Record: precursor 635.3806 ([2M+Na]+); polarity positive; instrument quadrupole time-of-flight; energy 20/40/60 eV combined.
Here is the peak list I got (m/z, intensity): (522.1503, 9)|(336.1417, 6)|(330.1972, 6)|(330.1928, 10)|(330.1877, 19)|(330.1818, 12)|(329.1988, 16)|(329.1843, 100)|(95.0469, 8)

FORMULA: C17H26N2O3
SMILES: COc1cccc(CC(C)NC(=O)NCC2CCCC2O)c1
